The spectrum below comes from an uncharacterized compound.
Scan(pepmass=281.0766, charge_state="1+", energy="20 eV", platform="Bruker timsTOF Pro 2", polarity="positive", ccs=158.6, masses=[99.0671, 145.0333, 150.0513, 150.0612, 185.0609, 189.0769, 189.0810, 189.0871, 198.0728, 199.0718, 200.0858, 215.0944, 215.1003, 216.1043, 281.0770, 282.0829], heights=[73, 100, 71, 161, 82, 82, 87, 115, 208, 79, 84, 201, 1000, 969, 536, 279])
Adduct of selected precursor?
[M+H-H2O]+
Determine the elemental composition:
C13H15FN2O3S
SMILES:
N#Cc1c(F)cccc1NCC1(O)CCS(=O)(=O)CC1
